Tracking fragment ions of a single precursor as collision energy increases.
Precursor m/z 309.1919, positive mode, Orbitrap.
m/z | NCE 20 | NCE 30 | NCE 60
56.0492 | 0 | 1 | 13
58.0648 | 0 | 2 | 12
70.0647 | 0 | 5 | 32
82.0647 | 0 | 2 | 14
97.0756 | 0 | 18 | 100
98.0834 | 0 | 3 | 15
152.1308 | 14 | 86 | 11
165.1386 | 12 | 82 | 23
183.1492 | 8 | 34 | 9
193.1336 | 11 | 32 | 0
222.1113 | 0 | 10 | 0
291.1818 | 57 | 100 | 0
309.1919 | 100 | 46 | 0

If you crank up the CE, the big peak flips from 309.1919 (C15H25N4O3+) to 97.0756 (C5H9N2+).
Which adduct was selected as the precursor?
[M+H]+
Product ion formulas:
291.1818 C15H23N4O2+; 193.1336 C11H17N2O+; 183.1492 C10H19N2O+; 165.1386 C10H17N2+; 152.1308 C9H16N2+; 98.0834 C5H10N2+; 97.0756 C5H9N2+; 82.0647 C5H8N+
Deduce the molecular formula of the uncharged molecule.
C15H24N4O3
Assigned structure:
Cc1cc(NC(=O)CN2CCN(CC(O)C3CC3)CC2)no1
